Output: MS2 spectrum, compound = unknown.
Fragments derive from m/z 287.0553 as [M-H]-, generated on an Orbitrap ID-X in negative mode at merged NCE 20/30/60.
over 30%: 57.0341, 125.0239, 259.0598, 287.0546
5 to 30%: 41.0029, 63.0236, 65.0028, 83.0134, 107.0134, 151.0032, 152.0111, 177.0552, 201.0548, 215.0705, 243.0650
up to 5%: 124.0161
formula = C15H12O6
name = aromadendrin
smiles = O=C1c2c(O)cc(O)cc2OC(c2ccc(O)cc2)C1O
reported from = Maclura cochinchinensis, Annona muricata, Prunus persica and others
